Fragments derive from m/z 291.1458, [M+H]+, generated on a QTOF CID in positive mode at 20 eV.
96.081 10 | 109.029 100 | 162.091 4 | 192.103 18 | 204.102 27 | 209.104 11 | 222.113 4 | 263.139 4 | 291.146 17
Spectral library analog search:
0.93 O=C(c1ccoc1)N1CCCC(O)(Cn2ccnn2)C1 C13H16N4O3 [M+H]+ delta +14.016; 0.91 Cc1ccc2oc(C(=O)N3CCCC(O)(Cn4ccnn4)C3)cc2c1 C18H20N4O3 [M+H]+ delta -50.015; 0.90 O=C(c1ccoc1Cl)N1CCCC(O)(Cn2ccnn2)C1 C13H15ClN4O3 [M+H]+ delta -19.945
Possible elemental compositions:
C11H19FN4O4 (-1.8 ppm), C14H18N4O3 (+2.2 ppm), C8H19N8O2P (+5.7 ppm), C9H18F4N4O2 (+6.7 ppm); 18 CHNOPSFCl formulas within 10 ppm
Formula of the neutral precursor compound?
C14H18N4O3
Which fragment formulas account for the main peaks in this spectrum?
209.104 C9H13N4O2+, 204.102 C12H14NO2+, 192.103 C11H14NO2+, 109.029 C6H5O2+, 96.081 C6H10N+
Which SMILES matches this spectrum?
Cc1ccc(C(=O)N2CCCC(O)(Cn3ccnn3)C2)o1
What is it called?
1-(5-methylfuran-2-carbonyl)-3-[(1H-1,2,3-triazol-1-yl)methyl]piperidin-3-ol
